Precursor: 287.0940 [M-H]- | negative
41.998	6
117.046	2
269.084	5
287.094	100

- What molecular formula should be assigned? C17H12N4O
- Peak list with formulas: 269.084 C17H9N4-, 41.998 CNO-
- Write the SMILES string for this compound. O=C(Nc1cnc2ccccc2c1)c1ccc2nccn2c1
- Which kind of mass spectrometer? Orbitrap ID-X
- Energy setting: 20% (normalized)
